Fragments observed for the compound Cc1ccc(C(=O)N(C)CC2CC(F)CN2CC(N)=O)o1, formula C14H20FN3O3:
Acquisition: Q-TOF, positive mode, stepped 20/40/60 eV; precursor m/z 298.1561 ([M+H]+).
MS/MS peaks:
1) Mz=94.0653; i=53
2) Mz=95.0493; i=41
3) Mz=109.0286; i=100
4) Mz=114.0716; i=64
5) Mz=139.0868; i=13
6) Mz=159.0932; i=69
7) Mz=253.1350; i=43
8) Mz=298.1567; i=77
